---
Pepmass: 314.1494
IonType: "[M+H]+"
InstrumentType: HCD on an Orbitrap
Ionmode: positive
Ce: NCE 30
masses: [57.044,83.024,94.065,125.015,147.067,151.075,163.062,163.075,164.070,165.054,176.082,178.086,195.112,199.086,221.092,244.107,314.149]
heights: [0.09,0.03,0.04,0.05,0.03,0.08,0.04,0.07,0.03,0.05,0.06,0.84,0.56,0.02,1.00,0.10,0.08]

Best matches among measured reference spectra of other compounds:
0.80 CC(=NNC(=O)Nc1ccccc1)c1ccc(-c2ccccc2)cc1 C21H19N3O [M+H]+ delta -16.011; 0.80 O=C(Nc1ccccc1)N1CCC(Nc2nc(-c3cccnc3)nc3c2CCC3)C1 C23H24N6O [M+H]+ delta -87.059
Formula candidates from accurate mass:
C17H19N3O3 (-1.7 ppm), C9H21ClFN7O2 (-2.6 ppm), C10H16FN9O2 (+3.3 ppm), C17H22ClF2N (+4.0 ppm); 18 CHNOPSFCl formulas within 5 ppm
Best-fit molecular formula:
C17H19N3O3
Assign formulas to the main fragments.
221.092 C11H13N2O3+, 195.112 C10H15N2O2+, 178.086 C10H12NO2+, 176.082 C9H10N3O+, 163.075 C10H11O2+, 163.062 C9H9NO2+, 94.065 C6H8N+, 57.044 C2H5N2+
How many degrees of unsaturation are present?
10
SMILES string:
COc1ccc(C(C)=NNC(=O)Nc2ccccc2)c(OC)c1
